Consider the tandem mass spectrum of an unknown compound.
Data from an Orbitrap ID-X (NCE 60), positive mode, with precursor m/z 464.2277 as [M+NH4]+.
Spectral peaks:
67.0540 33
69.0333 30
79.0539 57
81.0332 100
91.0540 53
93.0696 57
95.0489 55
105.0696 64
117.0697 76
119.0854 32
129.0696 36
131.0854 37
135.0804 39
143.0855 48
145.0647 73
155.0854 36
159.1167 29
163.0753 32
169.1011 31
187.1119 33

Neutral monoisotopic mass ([M+NH4]+): 464.2277 - 18.0338 = 446.1939 Da
The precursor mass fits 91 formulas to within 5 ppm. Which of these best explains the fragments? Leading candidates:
C18H23FN10O3 0.0 ppm, 100%
C24H30O8 -0.4 ppm, 100%
C20H26F4N4O3 -0.5 ppm, 100%
C19H27N8O3P -1.1 ppm, 100%
C20H27ClN8O2 -1.5 ppm, 100%
Candidate C24H30O8 preferred (-0.4 ppm, RDBE 10); candidates such as C18H23FN10O3 achieve the same coverage only with more heteroatom kinds.
Top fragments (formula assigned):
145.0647 C10H9O+, loss of C14H25NO7
143.0855 C11H11+, loss of C13H23NO8
117.0697 C9H9+, loss of C15H25NO8
105.0696 C8H9+, loss of C16H25NO8
95.0489 C6H7O+, loss of C18H27NO7
93.0696 C7H9+, loss of C17H25NO8
91.0540 C7H7+, loss of C17H27NO8
81.0332 C5H5O+, loss of C19H29NO7
79.0539 C6H7+, loss of C18H27NO8
Structural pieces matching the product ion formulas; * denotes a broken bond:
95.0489 *CC(*)c1ccoc1
81.0332 *C(*)c1ccoc1
Natural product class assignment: Terpenoids / Diterpenoids
Natural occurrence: Teucrium gnaphalodes
Identity: Gnaphalidin, C24H30O8, structure C1CCC2C3(CC(c4ccoc4)OC3OC(C)=O)C(C)CC(=O)C2(COC(C)=O)C12CO2.
